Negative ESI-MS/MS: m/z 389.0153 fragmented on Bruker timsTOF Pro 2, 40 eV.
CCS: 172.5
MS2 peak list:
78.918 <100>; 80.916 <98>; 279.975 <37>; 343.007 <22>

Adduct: [M+HCOO]-
Neutral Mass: 344.0172
Formula: C13H14BrFN2O3
Precursor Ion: C14H15BrFN2O5-
Diagnostic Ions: 78.918 = bromide
Groups: amide, alcohol, benzene ring, piperidine, aryl fluoride, aryl bromide
Smiles: NC(=O)C1(O)CCCN(C(=O)c2cc(F)ccc2Br)C1
